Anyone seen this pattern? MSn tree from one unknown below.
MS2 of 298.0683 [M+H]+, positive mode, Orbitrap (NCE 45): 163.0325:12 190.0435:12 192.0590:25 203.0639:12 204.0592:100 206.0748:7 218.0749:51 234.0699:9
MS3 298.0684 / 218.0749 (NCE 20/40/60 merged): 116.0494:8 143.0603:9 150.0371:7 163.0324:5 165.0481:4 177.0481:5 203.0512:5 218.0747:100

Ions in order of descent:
C12H16N3O2S2+, minus CH4O2S gives C11H12N3S+
Based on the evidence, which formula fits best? C12H15N3O2S2
Give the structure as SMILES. Cc1nc(N2CC(S(C)(=O)=O)C2)c2c(C)csc2n1
What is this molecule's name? 1-{2,5-dimethylthieno[2,3-d]pyrimidin-4-yl}-3-methanesulfonylazetidine
